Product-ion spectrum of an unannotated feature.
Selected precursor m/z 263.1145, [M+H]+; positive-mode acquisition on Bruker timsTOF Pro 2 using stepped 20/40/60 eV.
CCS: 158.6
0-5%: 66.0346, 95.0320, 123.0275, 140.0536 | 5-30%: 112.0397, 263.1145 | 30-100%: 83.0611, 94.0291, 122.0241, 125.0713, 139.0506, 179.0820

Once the [M+H]+ adduct is accounted for, M = 263.1145 - 1.0073 = 262.1072 Da.
Even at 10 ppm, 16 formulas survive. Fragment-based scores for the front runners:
C9H15FN4O4 -1.9 ppm, 62%
C12H14N4O3 +2.4 ppm, 88%
C10H19N2O4P -3.9 ppm, 62%
Preferred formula C12H14N4O3 -- +2.4 ppm, RDBE 8, strongest fragment support.
Taking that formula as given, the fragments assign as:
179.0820 C9H11N2O2+, loss of C3H4N2O
139.0506 C6H7N2O2+, loss of C6H8N2O
125.0713 C6H9N2O+, loss of C6H6N2O2
122.0241 C6H4NO2+, loss of C6H11N3O
94.0291 C5H4NO+, loss of C7H11N3O2
83.0611 C4H7N2+, loss of C8H8N2O3
66.0346 C4H4N+, loss of C8H11N3O3
The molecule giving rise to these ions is Cc1nc(C(C)(C)NC(=O)c2ncccc2O)no1 (C12H14N4O3).
